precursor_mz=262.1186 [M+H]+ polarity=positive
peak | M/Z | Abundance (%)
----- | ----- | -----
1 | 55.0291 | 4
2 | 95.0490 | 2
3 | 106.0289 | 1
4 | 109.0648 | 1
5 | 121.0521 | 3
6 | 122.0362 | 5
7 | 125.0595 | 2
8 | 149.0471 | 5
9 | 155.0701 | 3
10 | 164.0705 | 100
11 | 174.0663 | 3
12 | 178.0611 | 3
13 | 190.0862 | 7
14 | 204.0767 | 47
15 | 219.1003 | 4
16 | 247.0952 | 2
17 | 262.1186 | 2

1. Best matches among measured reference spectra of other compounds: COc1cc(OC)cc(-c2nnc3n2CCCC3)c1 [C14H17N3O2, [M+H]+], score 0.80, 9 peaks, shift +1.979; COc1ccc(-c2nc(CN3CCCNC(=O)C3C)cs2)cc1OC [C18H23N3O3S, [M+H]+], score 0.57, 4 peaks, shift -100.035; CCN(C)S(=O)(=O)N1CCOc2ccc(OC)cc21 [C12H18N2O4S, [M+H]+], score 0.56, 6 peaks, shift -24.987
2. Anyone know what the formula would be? C13H15N3O3
3. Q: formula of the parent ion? C13H16N3O3+
4. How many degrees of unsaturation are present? 8
5. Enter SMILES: COc1cc(OC)cc(-c2nnc3n2CCOC3)c1
6. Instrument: Orbitrap ID-X
7. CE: 60% (normalized)
